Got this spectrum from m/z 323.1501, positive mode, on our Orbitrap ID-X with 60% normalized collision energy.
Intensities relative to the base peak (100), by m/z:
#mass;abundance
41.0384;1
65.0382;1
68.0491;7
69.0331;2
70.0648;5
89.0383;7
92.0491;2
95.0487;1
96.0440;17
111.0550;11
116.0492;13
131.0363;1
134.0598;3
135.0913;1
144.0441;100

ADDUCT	[M+H]+
NEUTRAL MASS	322.1430
CANDIDATE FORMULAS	C10H19F5N4O2 (0.0 ppm), C18H18N4O2 (-0.5 ppm), C10H22N6O4S (+1.6 ppm), C11H15FN10O (+4.3 ppm); 21 CHNOPSFCl formulas within 5 ppm
FORMULA	C18H18N4O2
PRECURSOR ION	C18H19N4O2+
GROUPS	amide; benzene ring; indole; pyrrolidine
SMILES	Cc1ccc(OC2CCN(C(=O)c3cc4ccccc4[nH]3)C2)nn1
